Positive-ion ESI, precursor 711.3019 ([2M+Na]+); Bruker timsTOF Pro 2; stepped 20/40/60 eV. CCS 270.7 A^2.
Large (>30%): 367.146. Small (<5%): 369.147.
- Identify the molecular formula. C19H24N2O2S
- Annotated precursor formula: C38H48N4NaO4S2+
